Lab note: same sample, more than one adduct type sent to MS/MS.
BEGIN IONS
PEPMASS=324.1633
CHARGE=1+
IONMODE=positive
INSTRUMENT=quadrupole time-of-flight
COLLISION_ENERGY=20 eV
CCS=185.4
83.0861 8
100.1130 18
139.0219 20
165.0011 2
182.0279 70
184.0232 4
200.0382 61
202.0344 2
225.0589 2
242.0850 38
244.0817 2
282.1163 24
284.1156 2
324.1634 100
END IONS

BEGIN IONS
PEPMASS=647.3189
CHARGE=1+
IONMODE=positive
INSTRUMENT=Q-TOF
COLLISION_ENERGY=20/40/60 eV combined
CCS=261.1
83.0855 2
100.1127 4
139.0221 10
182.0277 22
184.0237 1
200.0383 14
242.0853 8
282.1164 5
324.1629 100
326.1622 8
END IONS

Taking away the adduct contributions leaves 323.1560 from 324.1633 as [M+H]+; 323.1558 from 647.3189 as [2M+H]+.
- Anyone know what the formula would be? C17H25NO3S
- What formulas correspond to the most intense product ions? from the [M+H]+ precursor, 282.1163 C14H20NO3S+; 242.0850 C11H16NO3S+; 200.0382 C8H10NO3S+; 182.0279 C8H8NO2S+; 139.0219 C7H7OS+
- In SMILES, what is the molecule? CC(C)S(=O)(=O)c1ccc(CC(=O)NCC2(C)CCC2)cc1
